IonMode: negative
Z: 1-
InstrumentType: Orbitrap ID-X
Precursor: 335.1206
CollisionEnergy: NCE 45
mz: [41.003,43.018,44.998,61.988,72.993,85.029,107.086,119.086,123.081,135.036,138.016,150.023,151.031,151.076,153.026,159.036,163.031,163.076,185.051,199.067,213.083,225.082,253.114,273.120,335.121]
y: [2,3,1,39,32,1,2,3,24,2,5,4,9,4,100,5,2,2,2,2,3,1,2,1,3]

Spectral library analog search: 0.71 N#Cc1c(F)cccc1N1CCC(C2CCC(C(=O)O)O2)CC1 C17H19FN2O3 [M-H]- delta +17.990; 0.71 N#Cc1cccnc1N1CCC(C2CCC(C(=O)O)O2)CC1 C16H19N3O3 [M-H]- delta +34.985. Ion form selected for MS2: [M-H]-. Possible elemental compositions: C17H18F2N2O3 (-2.0 ppm), C17H21ClF4 (+3.2 ppm), C10H23F3N4OS2 (+4.0 ppm), C11H23ClF2N2O5 (+4.5 ppm); 33 CHNOPSFCl formulas within 5 ppm. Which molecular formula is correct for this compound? C17H18F2N2O3. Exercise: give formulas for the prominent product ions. 159.036 C9H4FN2-, 153.026 C7H3F2N2-, 151.076 C9H11O2-, 138.016 C7H2F2N-, 123.081 C8H11O-, 72.993 C2HO3-. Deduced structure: C1(C2CCN(c3c(F)cc(C#N)cc3F)CC2)CCC(C(=O)O)O1.
